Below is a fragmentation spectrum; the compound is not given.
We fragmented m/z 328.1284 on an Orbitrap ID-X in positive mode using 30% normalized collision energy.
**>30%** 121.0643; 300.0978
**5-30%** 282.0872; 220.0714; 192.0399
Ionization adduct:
[M+H]+
Elemental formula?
C17H17N3O4
SMILES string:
CCOC(=O)c1c[nH]c2c(cnn2Cc2ccc(OC)cc2)c1=O
